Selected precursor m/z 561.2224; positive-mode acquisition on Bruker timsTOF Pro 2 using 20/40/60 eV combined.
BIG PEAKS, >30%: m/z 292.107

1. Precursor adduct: [2M+Na]+
2. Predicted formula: C15H15N3O2
